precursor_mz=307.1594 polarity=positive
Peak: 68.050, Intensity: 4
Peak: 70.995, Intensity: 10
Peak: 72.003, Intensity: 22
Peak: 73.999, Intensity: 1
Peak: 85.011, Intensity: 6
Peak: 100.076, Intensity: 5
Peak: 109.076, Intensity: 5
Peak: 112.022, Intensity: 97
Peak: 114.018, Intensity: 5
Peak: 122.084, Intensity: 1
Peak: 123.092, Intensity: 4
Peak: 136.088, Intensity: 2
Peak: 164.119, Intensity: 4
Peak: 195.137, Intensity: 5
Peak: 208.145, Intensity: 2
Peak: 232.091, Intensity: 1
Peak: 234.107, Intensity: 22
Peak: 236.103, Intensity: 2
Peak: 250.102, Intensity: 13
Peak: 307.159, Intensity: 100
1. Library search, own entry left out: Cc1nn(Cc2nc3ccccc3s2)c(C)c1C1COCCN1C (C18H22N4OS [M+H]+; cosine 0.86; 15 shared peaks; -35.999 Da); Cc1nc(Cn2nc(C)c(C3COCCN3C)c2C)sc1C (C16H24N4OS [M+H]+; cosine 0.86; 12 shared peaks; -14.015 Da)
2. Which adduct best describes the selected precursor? [M+H]+
3. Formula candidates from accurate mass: C12H23FN4O2S (-1.5 ppm), C15H22N4OS (+2.3 ppm), C12H20F6N2 (-3.1 ppm), C12H20F2N4O3 (+5.8 ppm), C7H21ClF2N8O (+8.6 ppm); 26 CHNOPSFCl formulas within 10 ppm
4. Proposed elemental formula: C15H22N4OS
5. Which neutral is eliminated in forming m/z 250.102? C3H7N
6. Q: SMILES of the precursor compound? C(c1nc(C)cs1)n1nc(C)c(C2COCCN2C)c1C
7. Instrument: Bruker timsTOF Pro 2
8. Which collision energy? stepped 20/40/60 eV
9. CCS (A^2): 173.4
